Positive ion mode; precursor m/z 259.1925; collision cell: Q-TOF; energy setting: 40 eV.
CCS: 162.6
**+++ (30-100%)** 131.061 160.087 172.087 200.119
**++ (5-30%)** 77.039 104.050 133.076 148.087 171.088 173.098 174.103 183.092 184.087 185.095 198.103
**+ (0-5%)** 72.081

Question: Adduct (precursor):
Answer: [M+H]+
Question: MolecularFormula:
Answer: C15H22N4
Question: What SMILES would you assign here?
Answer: n1c(C)cc(N2CCC(N(C)CC)C2)c(C#N)c1C
